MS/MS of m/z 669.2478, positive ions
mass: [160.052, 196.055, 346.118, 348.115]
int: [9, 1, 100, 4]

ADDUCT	[2M+Na]+
NEUTRAL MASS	323.1288
FORMULA	C17H22ClNO3
SMILES	CCOC1CN(C(=O)C2(c3ccccc3Cl)CCOCC2)C1
INSTRUMENT	Bruker timsTOF Pro 2
COLLISION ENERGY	60 eV
CCS	257.9
